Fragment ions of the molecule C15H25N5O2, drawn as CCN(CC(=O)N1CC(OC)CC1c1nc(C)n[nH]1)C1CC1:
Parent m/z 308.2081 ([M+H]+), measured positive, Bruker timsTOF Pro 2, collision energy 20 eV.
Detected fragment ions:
98.097 100
308.209 95
126.092 18
183.125 17
223.120 16
100.113 2
195.125 2
Collision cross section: 173.1
